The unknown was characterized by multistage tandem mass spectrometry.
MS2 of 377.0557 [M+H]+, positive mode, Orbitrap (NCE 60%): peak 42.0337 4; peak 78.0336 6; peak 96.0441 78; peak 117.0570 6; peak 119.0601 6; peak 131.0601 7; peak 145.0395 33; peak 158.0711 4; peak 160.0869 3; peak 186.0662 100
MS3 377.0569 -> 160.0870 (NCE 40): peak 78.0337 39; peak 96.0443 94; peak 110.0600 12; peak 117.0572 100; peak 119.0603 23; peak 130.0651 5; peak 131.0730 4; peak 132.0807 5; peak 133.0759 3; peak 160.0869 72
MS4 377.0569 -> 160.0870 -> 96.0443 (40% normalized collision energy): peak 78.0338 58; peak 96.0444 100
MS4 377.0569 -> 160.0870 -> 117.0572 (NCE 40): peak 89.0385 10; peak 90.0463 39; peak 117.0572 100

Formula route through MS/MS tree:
C17H15Cl2N4O2+ -(C8H5Cl2NO2)-> C9H10N3+ -(CH3N2)-> C8H7N+
Proposed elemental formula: C17H14Cl2N4O2. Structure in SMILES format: COc1c(Cl)cc(NC(=O)c2cnn(-c3ccccn3)c2C)cc1Cl.
